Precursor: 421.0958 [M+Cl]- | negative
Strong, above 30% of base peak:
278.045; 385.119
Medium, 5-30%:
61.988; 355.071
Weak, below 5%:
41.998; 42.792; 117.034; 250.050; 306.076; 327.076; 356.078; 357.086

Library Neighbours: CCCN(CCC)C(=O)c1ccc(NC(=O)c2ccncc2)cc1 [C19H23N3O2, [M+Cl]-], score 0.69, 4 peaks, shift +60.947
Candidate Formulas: C23H18N2O4 (-0.7 ppm), C17H27N2O2PS2 (+3.2 ppm), C20H19FN2O5 (-3.6 ppm), C26H17F3 (-4.8 ppm); 75 CHNOPSFCl formulas within 5 ppm
Formula: C23H18N2O4
Fragments: 385.119 C23H17N2O4-, 355.071 C21H11N2O4-, 278.045 C16H8NO4-
Neutral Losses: ClH (hydrogen chloride) to 385.119
Class: Phenylpropanoids and polyketides / Flavonoids
Smiles: CCOc1ccccc1-c1cc(=O)c2ccc(NC(=O)c3ccncc3)cc2o1
Instrument: Orbitrap ID-X
Collision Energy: NCE 15/20/60 merged
